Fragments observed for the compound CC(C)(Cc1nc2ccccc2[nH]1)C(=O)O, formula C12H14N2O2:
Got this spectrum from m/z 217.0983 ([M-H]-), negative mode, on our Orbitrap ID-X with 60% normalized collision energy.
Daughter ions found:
(130.053, 100)[C8H6N2-]  (131.061, 10)[C8H7N2-]  (162.043, 9)  (173.108, 6)[C11H13N2-]  (157.077, 5)[C10H9N2-]
